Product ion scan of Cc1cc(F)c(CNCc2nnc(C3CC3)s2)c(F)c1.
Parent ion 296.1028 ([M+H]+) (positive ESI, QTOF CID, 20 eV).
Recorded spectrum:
{"peaks": [
  {"Mz": 127.0328, "i": 0.40},
  {"Mz": 141.0516, "i": 1.00},
  {"Mz": 170.0780, "i": 0.53},
  {"Mz": 296.1030, "i": 0.06}
]}
CCS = 167.6
